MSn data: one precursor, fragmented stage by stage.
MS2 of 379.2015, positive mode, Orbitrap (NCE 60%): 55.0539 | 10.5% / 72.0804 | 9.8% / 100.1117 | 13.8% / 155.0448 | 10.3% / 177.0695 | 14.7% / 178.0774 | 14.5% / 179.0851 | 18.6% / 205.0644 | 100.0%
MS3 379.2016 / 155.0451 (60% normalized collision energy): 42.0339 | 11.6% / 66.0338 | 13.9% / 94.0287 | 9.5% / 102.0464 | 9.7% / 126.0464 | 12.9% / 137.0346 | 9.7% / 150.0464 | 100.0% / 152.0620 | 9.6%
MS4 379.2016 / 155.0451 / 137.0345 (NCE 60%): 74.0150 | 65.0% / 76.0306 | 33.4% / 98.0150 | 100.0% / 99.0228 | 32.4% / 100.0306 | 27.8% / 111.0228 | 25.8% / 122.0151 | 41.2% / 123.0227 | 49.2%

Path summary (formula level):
C23H27N2O3+, minus C17H20 gives C6H7N2O3+, minus H2O gives C6H5N2O2+
adduct: [M+H]+
formula: C23H26N2O3
smiles: CC1=C(C(=O)OC2CCCCCC2)C(c2cccc3ccccc23)NC(=O)N1
